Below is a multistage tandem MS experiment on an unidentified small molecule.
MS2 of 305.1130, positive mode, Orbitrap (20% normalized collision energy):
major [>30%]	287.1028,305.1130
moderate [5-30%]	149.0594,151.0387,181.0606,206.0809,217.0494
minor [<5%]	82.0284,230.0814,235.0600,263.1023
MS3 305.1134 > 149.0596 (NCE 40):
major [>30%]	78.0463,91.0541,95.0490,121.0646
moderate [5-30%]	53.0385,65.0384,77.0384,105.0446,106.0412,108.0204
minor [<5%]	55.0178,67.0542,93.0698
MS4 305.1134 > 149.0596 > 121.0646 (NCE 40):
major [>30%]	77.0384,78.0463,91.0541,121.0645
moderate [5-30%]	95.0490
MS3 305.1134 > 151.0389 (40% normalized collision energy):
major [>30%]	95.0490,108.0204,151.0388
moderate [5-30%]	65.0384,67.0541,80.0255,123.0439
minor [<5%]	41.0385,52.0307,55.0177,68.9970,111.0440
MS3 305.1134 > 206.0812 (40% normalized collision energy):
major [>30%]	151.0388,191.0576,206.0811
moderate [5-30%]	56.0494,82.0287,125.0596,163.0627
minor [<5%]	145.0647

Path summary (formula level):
C15H17N2O5+ -(C6H8N2O3)-> C9H9O2+ -(CO)-> C8H9O+
C15H17N2O5+ -(C7H10N2O2)-> C8H7O3+
Ionized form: [M+H]+
Formula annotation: C15H16N2O5
Any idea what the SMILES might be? COc1ccc(C(C)=O)c(Oc2cc(=O)n(C)c(=O)n2C)c1
